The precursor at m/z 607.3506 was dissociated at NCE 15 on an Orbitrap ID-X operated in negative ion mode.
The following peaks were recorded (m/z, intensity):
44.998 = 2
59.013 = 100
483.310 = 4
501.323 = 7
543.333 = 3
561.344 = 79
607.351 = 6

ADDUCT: [M+HCOO]-
FORMULA: C32H50O8
GROUPS: ester, ketone, alcohol, steroid-type tetracycle
SMILES: C1(O)C(O)CC2C(=CCC3C2(C)C(=O)CC2(C)C(C(C)(O)C(=O)CCC(C)(C)OC(C)=O)C(O)CC32C)C1(C)C
NAME: Cucurbitacin IIa
REPORTED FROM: Hemsleya pengxianensis, Hemsleya graciliflora, among others
